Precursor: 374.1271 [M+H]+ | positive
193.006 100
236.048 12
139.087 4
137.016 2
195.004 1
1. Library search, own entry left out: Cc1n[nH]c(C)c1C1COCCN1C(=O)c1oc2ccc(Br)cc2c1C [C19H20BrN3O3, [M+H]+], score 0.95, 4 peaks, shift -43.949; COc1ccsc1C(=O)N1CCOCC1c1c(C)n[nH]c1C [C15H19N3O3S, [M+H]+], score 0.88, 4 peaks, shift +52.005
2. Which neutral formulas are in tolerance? C19H20ClN3O3 (+1.4 ppm), C13H27NO7S2 (-8.2 ppm), C15H21F5NO2P (-8.5 ppm); 103 CHNOPSFCl formulas within 10 ppm
3. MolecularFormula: C19H20ClN3O3
4. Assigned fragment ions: 236.048 C12H11ClNO2+; 193.006 C10H6ClO2+; 139.087 C7H11N2O+
5. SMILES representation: Cc1n[nH]c(C)c1C1COCCN1C(=O)c1oc2ccc(Cl)cc2c1C
6. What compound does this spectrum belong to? 4-(5-chloro-3-methyl-1-benzofuran-2-carbonyl)-3-(3,5-dimethyl-1H-pyrazol-4-yl)morpholine
7. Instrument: Bruker timsTOF Pro 2
8. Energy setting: 40 eV
9. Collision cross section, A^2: 196.0
